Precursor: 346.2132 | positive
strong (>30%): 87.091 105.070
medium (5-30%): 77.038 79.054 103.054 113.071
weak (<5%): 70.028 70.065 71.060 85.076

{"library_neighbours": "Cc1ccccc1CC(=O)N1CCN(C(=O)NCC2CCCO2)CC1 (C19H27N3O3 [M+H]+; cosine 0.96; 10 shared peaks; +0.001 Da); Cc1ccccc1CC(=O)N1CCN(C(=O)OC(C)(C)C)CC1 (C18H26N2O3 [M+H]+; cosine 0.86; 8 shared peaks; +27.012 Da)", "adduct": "[M+H]+", "candidate_formulas": "C19H27N3O3 (+2.0 ppm), C17H24FN7 (-5.2 ppm), C24H27NO (-9.7 ppm); 27 CHNOPSFCl formulas within 10 ppm", "formula": "C19H27N3O3", "rdbe": "8", "groups": "amide; urea; benzene ring; piperazine", "smiles": "Cc1ccc(CC(=O)N2CCN(C(=O)NCC3CCCO3)CC2)cc1", "instrument": "Bruker timsTOF Pro 2", "collision_energy": "60 eV", "ccs": "183.3"}
